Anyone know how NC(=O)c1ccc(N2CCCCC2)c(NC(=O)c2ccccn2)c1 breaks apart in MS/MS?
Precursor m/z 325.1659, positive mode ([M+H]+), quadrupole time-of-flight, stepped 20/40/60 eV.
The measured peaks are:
over 30%: 78.0336 [C5H4N+] 325.1673 [C18H21N4O2+]
5 to 30%: 92.0498 [C6H6N+] 106.0290 [C6H4NO+] 108.0447 [C6H6NO+] 173.1079 [C11H13N2+] 175.1233 [C11H15N2+] 214.0980 [C12H12N3O+] 218.1294 [C12H16N3O+] 307.1562 [C18H19N4O+] 308.1403 [C18H18N3O2+]
up to 5%: 80.0493 [C5H6N+] 162.0666 [C8H8N3O+] 171.0917 [C11H11N2+] 190.0618 [C9H8N3O2+] 201.1015 [C12H13N2O+] 202.1346 [C12H16N3+] 229.1010 264.1500 [C17H18N3+] 290.1296 [C18H16N3O+]
CCS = 179.2
